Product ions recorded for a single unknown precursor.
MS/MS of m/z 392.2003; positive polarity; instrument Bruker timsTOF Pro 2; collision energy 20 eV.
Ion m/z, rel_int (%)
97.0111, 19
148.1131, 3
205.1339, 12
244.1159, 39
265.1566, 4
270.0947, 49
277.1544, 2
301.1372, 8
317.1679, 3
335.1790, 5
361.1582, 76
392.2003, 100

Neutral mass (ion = [M+H]+): 392.2003 - 1.0073 = 391.1930 Da.
For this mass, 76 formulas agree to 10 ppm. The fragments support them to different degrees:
C20H29N3O3S +0.2 ppm, 100%
C14H30N7O2PS +2.8 ppm, 100%
C13H26FN9O2S +4.1 ppm, 100%
Tied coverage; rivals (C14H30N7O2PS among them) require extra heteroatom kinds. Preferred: C20H29N3O3S, +0.2 ppm, RDBE 8.
Here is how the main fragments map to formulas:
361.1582 C19H25N2O3S+, loss of methylamine (CH5N)
335.1790 C18H27N2O2S+, loss of C2H3NO
301.1372 C17H21N2OS+, loss of C3H9NO2
205.1339 C12H17N2O+, loss of C8H13NO2S
97.0111 C5H5S+, loss of C15H25N3O3
Likely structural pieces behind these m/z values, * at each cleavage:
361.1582 *C(=O)c1ccc(C2CCCCN2CC(O)COCc2cccs2)n1C
335.1790 *c1ccc(C2CCCCN2CC(O)COCc2cccs2)n1C
97.0111 *Cc1cccs1
Confirmed: C(C(O)COCc1cccs1)N1CCCCC1c1ccc(C(=O)NC)n1C (C20H29N3O3S).
